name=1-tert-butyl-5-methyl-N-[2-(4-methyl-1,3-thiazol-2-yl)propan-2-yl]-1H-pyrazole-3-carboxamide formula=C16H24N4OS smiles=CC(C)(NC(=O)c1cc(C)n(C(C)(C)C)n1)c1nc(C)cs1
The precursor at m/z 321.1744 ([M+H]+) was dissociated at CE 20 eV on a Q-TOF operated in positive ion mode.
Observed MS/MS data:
S > 30 %: 140.0536. M 5–30 %: 321.1753 182.1295 126.0668. W ≤ 5 %: 109.0405.
Collision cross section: 181.5
